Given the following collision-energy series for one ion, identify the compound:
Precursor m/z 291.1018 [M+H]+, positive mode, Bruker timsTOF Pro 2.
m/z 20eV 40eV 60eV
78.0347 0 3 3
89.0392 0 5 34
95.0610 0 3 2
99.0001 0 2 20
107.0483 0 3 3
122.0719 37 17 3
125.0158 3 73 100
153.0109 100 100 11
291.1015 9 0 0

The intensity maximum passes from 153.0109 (C8H6ClO+) at low energy to 125.0158 (C7H6Cl+) at high energy.
Formula	C14H15ClN4O
Smiles	Cc1cc(Cl)ccc1C(=O)NC1(c2nnc[nH]2)CCC1
Name	4-chloro-2-methyl-N-[1-(4H-1,2,4-triazol-3-yl)cyclobutyl]benzamide
